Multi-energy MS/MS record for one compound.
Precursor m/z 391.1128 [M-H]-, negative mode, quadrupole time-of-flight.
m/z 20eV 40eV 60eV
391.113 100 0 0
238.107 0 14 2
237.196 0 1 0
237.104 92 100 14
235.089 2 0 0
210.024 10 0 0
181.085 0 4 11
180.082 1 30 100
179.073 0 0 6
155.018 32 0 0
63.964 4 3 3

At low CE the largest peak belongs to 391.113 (C22H19N2O3S-); by high CE, 180.082 (C13H10N-) is largest.
fragments	237.104 C15H13N2O-, 210.024 C9H8NO3S-, 180.082 C13H10N-, 155.018 C7H7O2S-
formula	C22H20N2O3S
smiles	O=C(CNS(=O)(=O)Cc1ccccc1)Nc1ccc2c(c1)Cc1ccccc1-2
name	N-(9H-fluoren-2-yl)-2-(phenylmethanesulfonamido)acetamide
